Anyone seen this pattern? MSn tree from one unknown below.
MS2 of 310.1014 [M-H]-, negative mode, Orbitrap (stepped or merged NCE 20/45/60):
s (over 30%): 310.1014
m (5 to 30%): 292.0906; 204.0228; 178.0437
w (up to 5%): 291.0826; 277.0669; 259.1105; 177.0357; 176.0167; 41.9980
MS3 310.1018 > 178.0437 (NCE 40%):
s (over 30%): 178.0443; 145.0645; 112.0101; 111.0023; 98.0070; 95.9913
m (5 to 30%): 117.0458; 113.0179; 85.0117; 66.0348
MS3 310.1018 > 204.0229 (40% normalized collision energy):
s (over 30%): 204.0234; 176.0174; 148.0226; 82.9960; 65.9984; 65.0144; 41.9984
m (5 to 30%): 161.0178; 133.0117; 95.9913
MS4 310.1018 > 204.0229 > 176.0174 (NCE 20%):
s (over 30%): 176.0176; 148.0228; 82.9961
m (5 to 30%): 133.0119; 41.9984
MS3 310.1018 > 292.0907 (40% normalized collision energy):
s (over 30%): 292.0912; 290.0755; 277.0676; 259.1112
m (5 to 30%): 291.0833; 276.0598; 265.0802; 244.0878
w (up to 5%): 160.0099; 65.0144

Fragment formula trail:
C17H16N3OS- -(C9H8O)-> C8H8N3S-
C17H16N3OS- -(C8H10)-> C9H6N3OS- -(N2)-> C9H6NOS-
C17H16N3OS- -(H2O)-> C17H14N3S-
{"formula": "C17H17N3OS", "smiles": "CCc1ccc(C(=O)Nc2cc(-c3ccn[nH]3)sc2C)cc1", "name": "4-ETHYL-N-[2-METHYL-5-(1H-PYRAZOL-5-YL)THIOPHEN-3-YL]BENZAMIDE"}
